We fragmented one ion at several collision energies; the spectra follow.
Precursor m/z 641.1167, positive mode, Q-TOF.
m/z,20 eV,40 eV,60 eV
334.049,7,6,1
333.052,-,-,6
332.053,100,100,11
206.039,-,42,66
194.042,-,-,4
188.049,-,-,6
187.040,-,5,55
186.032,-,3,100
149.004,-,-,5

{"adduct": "[2M+Na]+", "formula": "C15H13F2NO2S", "name": "N-[2-(benzenesulfinyl)ethyl]-2,3-difluorobenzamide", "smiles": "O=C(NCCS(=O)c1ccccc1)c1cccc(F)c1F"}
